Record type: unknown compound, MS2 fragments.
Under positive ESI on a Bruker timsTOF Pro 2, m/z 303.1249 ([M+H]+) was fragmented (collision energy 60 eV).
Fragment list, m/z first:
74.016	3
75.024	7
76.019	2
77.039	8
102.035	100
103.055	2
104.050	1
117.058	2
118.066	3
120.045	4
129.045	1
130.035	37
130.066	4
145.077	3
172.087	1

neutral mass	302.1168
precursor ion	C18H15N4O+
diagnostic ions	77.039 = phenyl
formula	C18H14N4O
groups	amide, nitrile, benzene ring, pyrazole
smiles	Cc1c(NC(=O)c2ccc(C#N)cc2)cnn1-c1ccccc1
